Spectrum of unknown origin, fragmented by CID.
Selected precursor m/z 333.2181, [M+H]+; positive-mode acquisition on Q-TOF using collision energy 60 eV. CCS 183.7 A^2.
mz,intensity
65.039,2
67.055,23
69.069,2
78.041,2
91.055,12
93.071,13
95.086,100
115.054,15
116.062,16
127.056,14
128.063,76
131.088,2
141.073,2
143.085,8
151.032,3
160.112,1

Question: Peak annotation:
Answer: 128.063 C10H8+; 95.086 C7H11+; 67.055 C5H7+
Question: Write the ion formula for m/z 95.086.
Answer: C7H11+
Question: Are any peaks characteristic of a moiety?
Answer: 91.055 = benzyl/tropylium
Question: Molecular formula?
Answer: C19H28N2O3
Question: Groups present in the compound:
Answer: alcohol, urea, benzene ring
Question: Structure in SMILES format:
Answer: O=C(NCC1CCOC1c1ccccc1)NC1CCCCC1CO
